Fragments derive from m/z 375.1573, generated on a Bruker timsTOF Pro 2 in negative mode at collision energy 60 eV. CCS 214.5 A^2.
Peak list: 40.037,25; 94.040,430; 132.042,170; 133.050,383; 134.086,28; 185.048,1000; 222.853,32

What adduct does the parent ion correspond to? [M-H]-
Neutral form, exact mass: 376.1648
Assigned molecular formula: C20H20N6O2
What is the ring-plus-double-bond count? 14
Elucidated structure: Cc1ccc(CN2C(=O)CCC2C(=O)Nc2cnn(-c3ncccn3)c2)cc1
